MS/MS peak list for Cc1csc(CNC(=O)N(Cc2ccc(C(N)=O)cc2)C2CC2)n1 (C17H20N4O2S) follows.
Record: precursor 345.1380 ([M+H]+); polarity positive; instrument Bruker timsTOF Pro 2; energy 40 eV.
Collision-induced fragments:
106.066 / 50 <C7H8N+>
112.022 / 100 <C5H6NS+>
114.018 / 6
134.061 / 81 <C8H8NO+>
155.028 / 17 <C6H7N2OS+>
191.118 / 4 <C11H15N2O+>
